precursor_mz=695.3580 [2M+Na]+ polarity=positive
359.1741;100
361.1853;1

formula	C21H24N2O2
instrument	Bruker timsTOF Pro 2
collision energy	60 eV
ccs	269.7
